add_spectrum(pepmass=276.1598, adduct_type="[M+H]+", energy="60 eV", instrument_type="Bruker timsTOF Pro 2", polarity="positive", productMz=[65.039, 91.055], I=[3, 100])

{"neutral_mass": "275.1521", "formula": "C16H21NO3", "fragments": "91.055 C7H7+, 65.039 C5H5+", "rdbe": "7", "groups": "carboxylic acid; amide; benzene ring", "smiles": "CC(Cc1ccccc1)C(=O)NC(C)(C(=O)O)C1CC1"}
